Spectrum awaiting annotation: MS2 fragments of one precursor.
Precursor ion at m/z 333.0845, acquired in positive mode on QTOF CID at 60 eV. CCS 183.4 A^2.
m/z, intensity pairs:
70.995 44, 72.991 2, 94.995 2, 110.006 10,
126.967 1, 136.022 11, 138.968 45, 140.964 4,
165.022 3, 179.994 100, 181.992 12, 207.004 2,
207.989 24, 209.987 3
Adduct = [M+H]+
Formula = C15H16N4OS2
Smiles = Cc1nc(-c2ccsc2)sc1C(=O)NC(C)Cn1ccnc1
